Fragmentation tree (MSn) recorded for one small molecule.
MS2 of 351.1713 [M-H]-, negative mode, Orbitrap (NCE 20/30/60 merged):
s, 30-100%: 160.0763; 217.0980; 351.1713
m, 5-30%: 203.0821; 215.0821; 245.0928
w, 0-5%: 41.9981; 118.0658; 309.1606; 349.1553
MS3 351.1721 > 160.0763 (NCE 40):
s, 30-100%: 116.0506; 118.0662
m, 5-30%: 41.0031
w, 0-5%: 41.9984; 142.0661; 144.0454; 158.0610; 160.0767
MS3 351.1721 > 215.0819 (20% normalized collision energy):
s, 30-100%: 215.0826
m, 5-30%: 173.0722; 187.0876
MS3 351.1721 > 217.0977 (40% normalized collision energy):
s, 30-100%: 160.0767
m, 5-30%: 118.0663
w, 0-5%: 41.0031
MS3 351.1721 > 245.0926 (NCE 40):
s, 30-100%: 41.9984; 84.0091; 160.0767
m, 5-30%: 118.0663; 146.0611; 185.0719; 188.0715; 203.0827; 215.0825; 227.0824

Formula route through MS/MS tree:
C21H23N2O3- -(C11H13NO2)-> C10H10NO-
C21H23N2O3- -(C9H12O)-> C12H11N2O2-
C21H23N2O3- -(C9H10O)-> C12H13N2O2-
C21H23N2O3- -(C8H10)-> C13H13N2O3-
{"formula": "C21H24N2O3", "smiles": "CC(=O)N1CCc2cc(C(=O)NCC(O)c3cc(C)cc(C)c3)ccc21"}
